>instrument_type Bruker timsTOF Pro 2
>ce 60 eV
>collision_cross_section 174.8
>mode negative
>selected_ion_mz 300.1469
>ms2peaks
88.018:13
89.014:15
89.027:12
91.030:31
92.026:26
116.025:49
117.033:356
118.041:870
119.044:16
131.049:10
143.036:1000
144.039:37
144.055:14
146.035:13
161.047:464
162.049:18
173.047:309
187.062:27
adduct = [M-H]-
formula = C15H19N5O2
smiles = C1CCCN(C(=O)CCNC(=O)c2cnc3[nH]ncc3c2)C1
name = N-[3-oxo-3-(piperidin-1-yl)propyl]-1H-pyrazolo[3,4-b]pyridine-5-carboxamide
